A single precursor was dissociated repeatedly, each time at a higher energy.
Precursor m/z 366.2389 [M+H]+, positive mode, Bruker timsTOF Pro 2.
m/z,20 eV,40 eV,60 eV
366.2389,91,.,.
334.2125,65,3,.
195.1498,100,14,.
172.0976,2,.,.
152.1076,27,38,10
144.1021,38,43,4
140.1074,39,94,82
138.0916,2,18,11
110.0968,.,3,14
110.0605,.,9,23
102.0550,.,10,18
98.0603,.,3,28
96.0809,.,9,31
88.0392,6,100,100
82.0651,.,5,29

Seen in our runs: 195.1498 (C11H19N2O+) tops the low-energy scan, 88.0392 (C3H6NO2+) tops the high-energy scan.
FRAGMENTS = 334.2125 C18H28N3O3+, 195.1498 C11H19N2O+, 152.1076 C9H14NO+, 144.1021 C7H14NO2+, 140.1074 C8H14NO+, 138.0916 C8H12NO+, 110.0968 C7H12N+, 110.0605 C6H8NO+
FORMULA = C19H31N3O4
SMILES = COC(=O)NC(CC(C)C)C(=O)N1CCC2C(CCC(=O)N2C2CC2)C1
NAME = methyl N-[1-(1-cyclopropyl-2-oxo-decahydro-1,6-naphthyridin-6-yl)-4-methyl-1-oxopentan-2-yl]carbamate
